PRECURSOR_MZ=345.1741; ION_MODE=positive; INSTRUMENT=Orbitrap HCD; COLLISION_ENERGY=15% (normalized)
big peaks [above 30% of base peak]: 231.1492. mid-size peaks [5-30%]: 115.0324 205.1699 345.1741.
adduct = [M+H]+
formula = C18H24N4OS
fragments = 231.1492 C14H19N2O+, 205.1699 C13H21N2+, 115.0324 C4H7N2S+
smiles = Cc1cnc(NC(=O)NC2CCN(CCc3ccccc3)CC2)s1
